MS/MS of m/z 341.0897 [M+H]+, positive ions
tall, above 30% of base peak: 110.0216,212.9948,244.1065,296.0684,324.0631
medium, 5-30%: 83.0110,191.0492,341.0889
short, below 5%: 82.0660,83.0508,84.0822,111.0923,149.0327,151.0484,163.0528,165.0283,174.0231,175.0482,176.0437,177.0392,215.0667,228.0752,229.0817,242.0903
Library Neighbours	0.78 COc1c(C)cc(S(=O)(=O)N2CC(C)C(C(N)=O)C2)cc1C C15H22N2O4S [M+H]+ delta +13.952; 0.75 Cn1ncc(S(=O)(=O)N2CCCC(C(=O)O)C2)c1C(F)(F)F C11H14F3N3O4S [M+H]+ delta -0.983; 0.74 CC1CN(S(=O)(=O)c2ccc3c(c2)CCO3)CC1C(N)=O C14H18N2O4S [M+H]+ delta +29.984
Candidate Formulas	C11H15F3N4O3S (+2.1 ppm), C9H20F3N2O4PS (-2.7 ppm), C12H17FO10 (+5.4 ppm), C17H19ClFO2P (+8.5 ppm); 100 CHNOPSFCl formulas within 10 ppm
Formula	C11H15F3N4O3S
Fragments	324.0631 C11H13F3N3O3S+; 296.0684 C10H13F3N3O2S+; 212.9948 C5H4F3N2O2S+; 191.0492 C6H11N2O3S+; 163.0528 C5H11N2O2S+; 84.0822 C5H10N+; 83.0110 C2H2F3+; 82.0660 C5H8N+
Groups	amide; sulfonamide; pyrrolidine; pyrazole; trifluoromethyl
Smiles	CC1CN(S(=O)(=O)c2cnn(CC(F)(F)F)c2)CC1C(N)=O
Instrument	Bruker timsTOF Pro 2
Collision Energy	stepped 20/40/60 eV
Ccs	251.0
